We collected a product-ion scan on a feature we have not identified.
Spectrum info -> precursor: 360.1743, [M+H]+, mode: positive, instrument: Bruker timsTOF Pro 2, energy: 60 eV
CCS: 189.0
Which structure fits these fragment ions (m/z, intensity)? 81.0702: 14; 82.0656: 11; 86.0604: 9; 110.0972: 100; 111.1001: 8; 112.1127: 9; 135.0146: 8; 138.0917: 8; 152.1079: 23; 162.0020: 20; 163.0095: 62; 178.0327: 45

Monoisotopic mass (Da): 359.1667
Ion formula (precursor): C19H26N3O2S+
Label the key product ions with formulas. 178.0327 C9H8NOS+; 163.0095 C8H5NOS+; 110.0972 C7H12N+
Give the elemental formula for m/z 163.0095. C8H5NOS+
Elemental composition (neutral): C19H25N3O2S
What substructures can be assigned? lactam, methoxy, tertiary amine, benzene ring, thiazole
Please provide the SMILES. COc1ccc2nc(CN3CCCC(N4CCCC4=O)CC3)sc2c1
